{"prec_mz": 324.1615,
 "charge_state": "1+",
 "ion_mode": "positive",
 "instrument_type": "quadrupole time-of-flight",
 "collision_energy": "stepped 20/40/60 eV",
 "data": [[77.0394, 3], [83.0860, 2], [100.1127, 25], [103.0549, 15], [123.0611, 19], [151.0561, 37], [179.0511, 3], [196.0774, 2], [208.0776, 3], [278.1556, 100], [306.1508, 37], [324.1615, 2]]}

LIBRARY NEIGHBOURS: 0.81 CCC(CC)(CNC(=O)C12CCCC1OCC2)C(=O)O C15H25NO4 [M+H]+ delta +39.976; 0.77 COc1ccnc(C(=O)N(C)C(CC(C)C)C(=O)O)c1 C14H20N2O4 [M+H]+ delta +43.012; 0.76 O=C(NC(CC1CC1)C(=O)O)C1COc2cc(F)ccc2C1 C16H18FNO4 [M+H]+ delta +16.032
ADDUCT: [M+H]+
FORMULA: C17H22FNO4
GROUPS: carboxylic acid; amide; benzene ring; aryl fluoride
SMILES: CCC(CC)(CNC(=O)C1COc2cc(F)ccc2C1)C(=O)O
NAME: 2-ethyl-2-{[(7-fluoro-3,4-dihydro-2H-1-benzopyran-3-yl)formamido]methyl}butanoic acid
